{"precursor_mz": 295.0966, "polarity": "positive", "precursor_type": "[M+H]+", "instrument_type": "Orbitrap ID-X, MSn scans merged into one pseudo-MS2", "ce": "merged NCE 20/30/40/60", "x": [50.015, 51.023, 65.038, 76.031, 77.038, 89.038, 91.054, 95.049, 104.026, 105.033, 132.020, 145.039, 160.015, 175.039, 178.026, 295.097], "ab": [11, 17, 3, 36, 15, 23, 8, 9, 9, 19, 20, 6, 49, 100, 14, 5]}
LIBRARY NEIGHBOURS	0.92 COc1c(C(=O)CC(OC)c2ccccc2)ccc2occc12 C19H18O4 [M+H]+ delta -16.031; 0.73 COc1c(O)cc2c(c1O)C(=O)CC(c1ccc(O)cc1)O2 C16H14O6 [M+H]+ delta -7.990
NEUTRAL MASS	294.0892
FORMULA	C18H14O4
DIAGNOSTIC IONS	105.033 = benzoyl; 77.038 = phenyl
NP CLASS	Shikimates and Phenylpropanoids; Flavonoids; Chalcones
GROUPS	ketone, methoxy, benzene ring, furan
SMILES	COc1c(C(=O)CC(=O)c2ccccc2)ccc2occc12
NAME	Pongamol
REPORTED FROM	Pongamia pinnata, Tephrosia purpurea, among others
